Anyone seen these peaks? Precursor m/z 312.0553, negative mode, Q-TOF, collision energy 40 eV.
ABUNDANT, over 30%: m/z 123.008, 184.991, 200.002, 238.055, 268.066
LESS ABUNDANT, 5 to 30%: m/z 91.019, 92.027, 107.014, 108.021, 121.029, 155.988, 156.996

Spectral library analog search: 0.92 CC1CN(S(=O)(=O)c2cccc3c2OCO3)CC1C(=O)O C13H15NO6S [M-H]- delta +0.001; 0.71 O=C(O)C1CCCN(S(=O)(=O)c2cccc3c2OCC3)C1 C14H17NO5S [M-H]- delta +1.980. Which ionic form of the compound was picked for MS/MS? [M-H]-. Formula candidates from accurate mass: C13H15NO6S (+1.8 ppm), C11H13Cl2N7 (+5.2 ppm), C10H12F4N3O2P (+7.2 ppm); 63 CHNOPSFCl formulas within 10 ppm. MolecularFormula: C13H15NO6S. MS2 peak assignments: 268.066 C12H14NO4S-; 238.055 C11H12NO3S-; 200.002 C7H6NO4S-; 184.991 C7H5O4S-; 156.996 C6H5O3S-; 121.029 C7H5O2-; 92.027 C6H4O-; 91.019 C6H3O-. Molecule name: 1-(1,3-dioxaindane-4-sulfonyl)piperidine-3-carboxylic acid. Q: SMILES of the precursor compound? O=C(O)C1CCCN(S(=O)(=O)c2cccc3c2OCO3)C1.
